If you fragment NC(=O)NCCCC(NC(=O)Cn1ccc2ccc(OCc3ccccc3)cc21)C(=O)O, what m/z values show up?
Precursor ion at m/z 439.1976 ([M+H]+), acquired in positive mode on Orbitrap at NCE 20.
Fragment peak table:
    422.171 100% C23H24N3O5+
    378.182 7% C22H24N3O3+
    376.165 7% C22H22N3O3+
    348.142 7% C16H20N4O5+
    236.107 52% C16H14NO+
    203.042 6%
    127.086 6%
    116.070 15% C5H10NO2+
    91.054 20% C7H7+
